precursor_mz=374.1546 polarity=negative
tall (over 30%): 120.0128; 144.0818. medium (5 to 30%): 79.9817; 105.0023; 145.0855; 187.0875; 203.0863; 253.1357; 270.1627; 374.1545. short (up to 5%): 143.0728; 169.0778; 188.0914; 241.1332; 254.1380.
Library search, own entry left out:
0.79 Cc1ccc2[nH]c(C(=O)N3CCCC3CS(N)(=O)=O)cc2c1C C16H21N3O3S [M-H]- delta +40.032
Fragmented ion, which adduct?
[M-H]-
What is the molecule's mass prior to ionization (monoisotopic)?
375.1617
Candidate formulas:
C19H25N3O3S (+0.6 ppm), C19H28ClF2NS (+5.3 ppm), C13H27F2N3O5S (-5.5 ppm), C15H25N3O8 (-6.1 ppm); 81 CHNOPSFCl formulas within 10 ppm
Suggest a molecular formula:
C19H25N3O3S
Structural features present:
amide; sulfonamide; benzene ring; indole; piperidine
Identify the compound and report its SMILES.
Cc1ccc2[nH]c(C(=O)NC3CCCN(S(=O)(=O)C4CC4)C3)cc2c1C
Instrument:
Bruker timsTOF Pro 2
Energy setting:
40 eV
Collision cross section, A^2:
190.3
